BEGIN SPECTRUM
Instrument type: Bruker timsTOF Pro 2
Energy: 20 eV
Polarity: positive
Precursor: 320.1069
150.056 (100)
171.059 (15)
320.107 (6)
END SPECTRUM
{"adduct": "[M+H]+", "candidate_formulas": "C15H15ClFN5 (-1.2 ppm), C9H23Cl2N5OS (-1.3 ppm), C15H17N3O3S (+1.8 ppm), C12H15F2N3O5 (+5.2 ppm), C8H22N3O6PS (+9.2 ppm); 60 CHNOPSFCl formulas within 10 ppm", "formula": "C15H17N3O3S", "fragments": "171.059 C7H11N2OS+, 150.056 C8H8NO2+", "smiles": "CCc1nc(C)c(C(=O)NC(Cc2ccncc2)C(=O)O)s1"}
